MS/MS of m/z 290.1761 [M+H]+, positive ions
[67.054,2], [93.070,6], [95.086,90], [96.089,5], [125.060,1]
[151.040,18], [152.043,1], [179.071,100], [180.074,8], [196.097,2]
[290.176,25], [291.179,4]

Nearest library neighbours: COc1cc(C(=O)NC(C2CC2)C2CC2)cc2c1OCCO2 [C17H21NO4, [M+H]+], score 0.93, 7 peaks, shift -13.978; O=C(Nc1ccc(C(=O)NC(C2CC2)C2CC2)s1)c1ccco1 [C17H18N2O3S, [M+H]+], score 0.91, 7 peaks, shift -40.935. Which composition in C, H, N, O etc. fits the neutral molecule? C17H23NO3. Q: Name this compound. N-(dicyclopropylmethyl)-4-ethoxy-3-methoxybenzamide. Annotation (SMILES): CCOc1ccc(C(=O)NC(C2CC2)C2CC2)cc1OC. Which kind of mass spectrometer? Bruker timsTOF Pro 2. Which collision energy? 20 eV. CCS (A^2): 174.6.
